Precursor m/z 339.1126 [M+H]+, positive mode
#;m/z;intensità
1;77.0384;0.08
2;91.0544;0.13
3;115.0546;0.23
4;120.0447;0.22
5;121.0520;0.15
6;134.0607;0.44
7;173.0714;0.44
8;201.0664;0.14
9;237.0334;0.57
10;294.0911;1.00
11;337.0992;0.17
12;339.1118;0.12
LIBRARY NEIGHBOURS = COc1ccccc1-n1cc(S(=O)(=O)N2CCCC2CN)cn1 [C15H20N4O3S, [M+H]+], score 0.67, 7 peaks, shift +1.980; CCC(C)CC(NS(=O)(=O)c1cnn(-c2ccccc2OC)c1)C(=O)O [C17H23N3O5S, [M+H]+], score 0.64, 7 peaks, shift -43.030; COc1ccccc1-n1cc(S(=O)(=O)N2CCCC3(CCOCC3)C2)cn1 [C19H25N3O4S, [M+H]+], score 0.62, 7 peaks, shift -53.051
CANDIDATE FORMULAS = C14H18N4O4S (+1.3 ppm), C9H13F3N8O3 (-2.8 ppm), C16H20Cl2N4 (-3.5 ppm), C11H16F6N2O3 (-3.5 ppm), C18H10N8 (+7.3 ppm); 81 CHNOPSFCl formulas within 10 ppm
FORMULA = C14H18N4O4S
DIAGNOSTIC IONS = 77.0384 = phenyl
SMILES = COc1ccccc1-n1cc(S(=O)(=O)N(C)C(C)C(N)=O)cn1
INSTRUMENT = Bruker timsTOF Pro 2
COLLISION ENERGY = 20/40/60 eV combined
CCS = 176.7
